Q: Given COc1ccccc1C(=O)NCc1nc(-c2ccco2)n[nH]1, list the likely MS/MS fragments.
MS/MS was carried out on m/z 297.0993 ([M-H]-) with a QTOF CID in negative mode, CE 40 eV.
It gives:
93.0349 54 C6H5O-
117.0457 18
118.0291 17 C7H4NO-
134.0355 91 C6H4N3O-
148.0399 18 C8H6NO2-
150.0552 13 C8H8NO2-
161.0468 100 C7H5N4O-
164.0471 23
Ion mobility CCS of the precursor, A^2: 173.1
